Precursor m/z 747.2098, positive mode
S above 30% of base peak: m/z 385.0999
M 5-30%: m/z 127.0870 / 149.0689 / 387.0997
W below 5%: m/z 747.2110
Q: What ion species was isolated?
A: [2M+Na]+
Q: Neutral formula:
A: C18H19FN2O3S
Q: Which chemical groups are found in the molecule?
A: amide, carbamate, benzene ring, thiophene, aryl fluoride
Q: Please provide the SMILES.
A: Cc1cc(C(=O)NCCCN2CCOC2=O)sc1-c1ccc(F)cc1
Q: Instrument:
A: Bruker timsTOF Pro 2
Q: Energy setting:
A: 20/40/60 eV combined
Q: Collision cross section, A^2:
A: 270.6
